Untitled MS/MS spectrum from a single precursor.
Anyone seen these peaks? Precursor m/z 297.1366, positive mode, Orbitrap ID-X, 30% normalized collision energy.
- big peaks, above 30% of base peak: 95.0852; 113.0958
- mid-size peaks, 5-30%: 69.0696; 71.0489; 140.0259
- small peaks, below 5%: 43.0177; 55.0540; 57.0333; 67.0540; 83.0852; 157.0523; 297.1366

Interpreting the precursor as [M+H]+ gives M = 297.1366 - 1.0073, i.e. 296.1293 Da.
formula_candidates=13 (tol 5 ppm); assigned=C15H21ClN2O2; error=+0.6 ppm; rdbe=6
Key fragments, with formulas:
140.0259 C7H7ClN+, loss of C8H15NO2
113.0958 C7H13O+, loss of C8H9ClN2O
95.0852 C7H11+, loss of C8H11ClN2O2
83.0852 C6H11+, loss of C9H11ClN2O2
71.0489 C4H7O+, loss of C11H15ClN2O
69.0696 C5H9+, loss of C10H13ClN2O2
43.0177 C2H3O+, loss of C13H19ClN2O
Q: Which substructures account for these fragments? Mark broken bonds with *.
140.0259 *C(C)c1ccc(Cl)cn1
113.0958 *C1(CC)CCOCC1
71.0489 *CCOCC*
Verdict: Clc1ccc(C(C)NC(=O)C2(CC)CCOCC2)nc1 (formula C15H21ClN2O2).
